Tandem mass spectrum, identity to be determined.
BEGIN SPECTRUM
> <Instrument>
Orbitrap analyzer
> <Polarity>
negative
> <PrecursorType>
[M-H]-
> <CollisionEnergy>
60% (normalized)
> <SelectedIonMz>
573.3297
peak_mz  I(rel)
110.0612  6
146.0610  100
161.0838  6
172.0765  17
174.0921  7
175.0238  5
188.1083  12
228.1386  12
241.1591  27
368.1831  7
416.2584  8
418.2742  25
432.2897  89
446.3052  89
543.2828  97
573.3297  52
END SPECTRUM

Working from [M-H]-: M = 573.3297 + 1.0073 = 574.3370 Da.
Elemental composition C33H45F3N2O3 (-2.2 ppm, RDBE 11), picked from 127 formulas within 5 ppm.
Interpreting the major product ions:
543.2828 C31H38F3N2O3-, loss of C2H6
446.3052 C28H39F3N-, loss of C5H5NO3
432.2897 C29H38NO2-, loss of C4H6F3NO
418.2742 C28H36NO2-, loss of C5H8F3NO
241.1591 C17H21O-, loss of C16H23F3N2O2
172.0765 C11H10NO-, loss of C22H34F3NO2
146.0610 C9H8NO-, loss of C24H36F3NO2
Identification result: CDDO-dhTFEA (C33H45F3N2O3) with SMILES CC1(C)CCC2(C(=O)NCC(F)(F)F)CCC3(C)C(C(=O)CC4C5(C)C=C(C#N)C(=O)C(C)(C)C5CCC43C)C2C1.
